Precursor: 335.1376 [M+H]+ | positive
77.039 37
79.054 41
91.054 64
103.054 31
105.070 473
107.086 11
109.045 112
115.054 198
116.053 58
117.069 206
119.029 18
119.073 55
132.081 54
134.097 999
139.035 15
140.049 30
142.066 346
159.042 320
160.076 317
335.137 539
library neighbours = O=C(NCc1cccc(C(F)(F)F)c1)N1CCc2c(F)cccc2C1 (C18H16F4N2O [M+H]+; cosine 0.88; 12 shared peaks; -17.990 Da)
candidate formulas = C11H24ClFN2O6 (-1.1 ppm), C18H17F3N2O (+3.1 ppm), C14H23ClF4O2 (-5.8 ppm); 62 CHNOPSFCl formulas within 10 ppm
formula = C18H17F3N2O
fragments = 160.076 C10H10NO+, 159.042 C8H6F3+, 142.066 C10H8N+, 134.097 C9H12N+, 105.070 C8H9+
diagnostic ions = 91.054 = benzyl/tropylium
smiles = O=C(NCc1cccc(C(F)(F)F)c1)N1CCc2ccccc2C1
instrument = Bruker timsTOF Pro 2
collision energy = stepped 20/40/60 eV
ccs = 178.3
